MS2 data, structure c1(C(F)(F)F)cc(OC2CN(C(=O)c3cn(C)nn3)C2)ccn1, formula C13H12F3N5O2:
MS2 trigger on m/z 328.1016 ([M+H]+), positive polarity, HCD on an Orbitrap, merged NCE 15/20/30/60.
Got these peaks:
42.0336  49.5 [C2H4N+]
54.0335  2.2 [C3H4N+]
68.0491  5.8 [C4H6N+]
81.0569  2.1
82.0284  10.7 [C4H4NO+]
82.0648  5.9
109.0757  4.5
110.0346  13.3 [C4H4N3O+]
110.0836  3.5
128.0451  85.4
164.0316  2.9 [C6H5F3NO+]
165.0769  100.0 [C7H9N4O+]
300.0959  4.2
328.1015  27.9 [C13H13F3N5O2+]
